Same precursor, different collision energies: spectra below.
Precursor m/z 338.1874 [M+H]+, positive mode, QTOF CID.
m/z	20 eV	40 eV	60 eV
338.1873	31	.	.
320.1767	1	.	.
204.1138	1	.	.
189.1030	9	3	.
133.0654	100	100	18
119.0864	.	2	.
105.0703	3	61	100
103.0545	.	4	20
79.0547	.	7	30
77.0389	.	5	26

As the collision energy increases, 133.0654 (C9H9O+) gives way to 105.0703 (C8H9+) as the dominant ion.
Question: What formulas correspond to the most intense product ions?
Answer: 133.0654 C9H9O+, 105.0703 C8H9+, 103.0545 C8H7+, 77.0389 C6H5+
Question: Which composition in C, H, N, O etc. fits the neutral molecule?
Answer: C20H23N3O2
Question: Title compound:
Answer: 3-(2,5-dimethylbenzamido)-4-(pyrrolidin-1-yl)benzamide
Question: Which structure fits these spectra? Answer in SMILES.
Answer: Cc1ccc(C)c(C(=O)Nc2cc(C(N)=O)ccc2N2CCCC2)c1
